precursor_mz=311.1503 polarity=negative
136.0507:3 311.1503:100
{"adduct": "[M-H]-", "formula": "C17H20N4O2", "smiles": "Cc1[nH]nc(NC(=O)c2ccc(CN3CCCC3=O)cc2)c1C", "instrument": "Orbitrap ID-X", "collision_energy": "NCE 20"}
